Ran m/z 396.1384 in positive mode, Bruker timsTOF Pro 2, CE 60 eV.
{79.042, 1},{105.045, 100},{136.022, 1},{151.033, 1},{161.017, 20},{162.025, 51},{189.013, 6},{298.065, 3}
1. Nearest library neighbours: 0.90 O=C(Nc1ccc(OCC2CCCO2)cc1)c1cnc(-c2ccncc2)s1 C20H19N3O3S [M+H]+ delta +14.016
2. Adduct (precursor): [M+H]+
3. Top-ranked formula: C21H21N3O3S
4. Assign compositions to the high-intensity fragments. 189.013 C9H5N2OS+, 162.025 C8H6N2S+, 161.017 C8H5N2S+
5. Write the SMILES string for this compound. C(Oc1ccc(NC(=O)c2cnc(-c3ccncc3)s2)cc1)C1CCOCC1
